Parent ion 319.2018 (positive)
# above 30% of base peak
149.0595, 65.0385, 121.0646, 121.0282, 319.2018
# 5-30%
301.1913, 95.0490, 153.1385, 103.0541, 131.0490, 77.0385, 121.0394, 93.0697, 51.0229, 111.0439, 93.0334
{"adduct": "[M+H]+", "formula": "C18H26N2O3", "fragments": "301.1913 C18H25N2O2+, 153.1385 C9H17N2+, 149.0595 C9H9O2+, 121.0646 C8H9O+, 121.0282 C7H5O2+, 103.0541 C8H7+, 95.0490 C6H7O+, 65.0385 C5H5+", "diagnostic_ions": "77.0385 = phenyl", "groups": "amide, alcohol, tertiary amine, benzene ring, piperazine", "smiles": "CCOc1ccccc1C(=O)N1CCN(CC(O)C2CC2)CC1", "instrument": "Orbitrap ID-X, MSn scans merged into one pseudo-MS2", "collision_energy": "NCE 20/30/40/60 merged"}
